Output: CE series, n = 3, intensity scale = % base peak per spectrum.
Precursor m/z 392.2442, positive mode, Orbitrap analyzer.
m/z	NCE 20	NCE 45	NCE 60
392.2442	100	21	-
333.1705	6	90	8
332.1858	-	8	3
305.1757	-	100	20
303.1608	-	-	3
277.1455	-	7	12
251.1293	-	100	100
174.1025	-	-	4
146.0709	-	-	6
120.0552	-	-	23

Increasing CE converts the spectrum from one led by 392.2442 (C23H30N5O+) to one led by 251.1293 (C15H15N4+).
adduct	[M+H]+
formula	C23H29N5O
smiles	Cc1ccc(-c2cc3c(N4CCC(C(=O)NC(C)C)CC4)nccn3n2)c(C)c1
name	1-[2-(2,4-DIMETHYLPHENYL)PYRAZOLO[1,5-A]PYRAZIN-4-YL]-N-(PROPAN-2-YL)PIPERIDINE-4-CARBOXAMIDE
